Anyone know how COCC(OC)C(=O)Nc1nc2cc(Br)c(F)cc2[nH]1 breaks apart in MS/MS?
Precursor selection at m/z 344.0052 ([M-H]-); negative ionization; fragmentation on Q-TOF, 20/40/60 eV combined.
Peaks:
(78.919,19) [Br-] (148.032,2) [C7H3FN3-] (174.011,5) [C8HFN3O-] (175.019,19) (176.027,2) [C8H3FN3O-] (225.954,3)
(226.950,8) (227.958,22) [C7H4BrFN3-] (237.942,5) [C8H2BrFN3-] (251.959,3) [C9H4BrFN3-] (253.938,100) [C8H2BrFN3O-] (279.953,26) [C10H4BrFN3O-]
(311.979,95) [C11H8BrFN3O2-] (344.005,73) [C12H12BrFN3O3-]
CCS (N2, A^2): 170.0
